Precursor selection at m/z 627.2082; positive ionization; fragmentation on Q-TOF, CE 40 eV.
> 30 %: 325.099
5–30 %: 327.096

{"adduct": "[2M+Na]+", "neutral_mass": "302.1089", "formula": "C16H18N2O2S"}
